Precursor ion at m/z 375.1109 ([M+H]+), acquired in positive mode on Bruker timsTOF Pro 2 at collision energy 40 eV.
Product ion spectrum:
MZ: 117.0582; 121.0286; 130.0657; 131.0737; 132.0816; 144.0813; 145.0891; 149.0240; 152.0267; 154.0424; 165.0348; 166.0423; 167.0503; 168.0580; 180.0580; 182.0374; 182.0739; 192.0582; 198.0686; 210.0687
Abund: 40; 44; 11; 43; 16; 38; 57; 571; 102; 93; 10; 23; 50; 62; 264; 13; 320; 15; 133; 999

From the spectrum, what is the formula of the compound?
C19H19ClN2O4
Putative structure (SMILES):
C1CN(c2ccc(Cl)cc2CNC(=O)c2cccc(C(=O)O)c2)CCO1
